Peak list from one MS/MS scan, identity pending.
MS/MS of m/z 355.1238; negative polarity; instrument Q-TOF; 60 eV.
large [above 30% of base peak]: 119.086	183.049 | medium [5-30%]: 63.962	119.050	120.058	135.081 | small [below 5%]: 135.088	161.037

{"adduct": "[M-H]-", "neutral_mass": "356.1307", "precursor_ion": "C18H19N4O2S-", "fragments": "183.049 C9H11O2S-, 119.086 C9H11-, 63.962 O2S-", "formula": "C18H20N4O2S", "rdbe": "11", "groups": "aniline nitrogen, sulfonamide, benzene ring", "smiles": "CC(C)c1cccc(S(=O)(=O)Nc2cn(Cc3ccccc3)nn2)c1", "name": "N-(1-benzyl-1H-1,2,3-triazol-4-yl)-3-(propan-2-yl)benzene-1-sulfonamide"}
